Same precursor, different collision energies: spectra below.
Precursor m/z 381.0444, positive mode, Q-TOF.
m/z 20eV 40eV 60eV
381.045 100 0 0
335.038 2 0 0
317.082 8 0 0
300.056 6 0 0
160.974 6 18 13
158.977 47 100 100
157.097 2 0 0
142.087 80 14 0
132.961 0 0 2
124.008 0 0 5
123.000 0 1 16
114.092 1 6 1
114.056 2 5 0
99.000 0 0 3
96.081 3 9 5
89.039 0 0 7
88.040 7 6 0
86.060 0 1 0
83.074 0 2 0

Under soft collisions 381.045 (C14H19Cl2N2O4S+) leads; under hard collisions 158.977 (C7H5Cl2+) leads.
- Adduct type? [M+H]+
- Assign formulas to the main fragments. 158.977 C7H5Cl2+; 142.087 C7H12NO2+
- What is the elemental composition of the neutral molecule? C14H18Cl2N2O4S
- Structure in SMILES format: N1(CC(=O)O)CCC(NS(=O)(=O)Cc2c(Cl)cccc2Cl)CC1
- Name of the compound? 2-{4-[(2,6-dichlorophenyl)methanesulfonamido]piperidin-1-yl}acetic acid
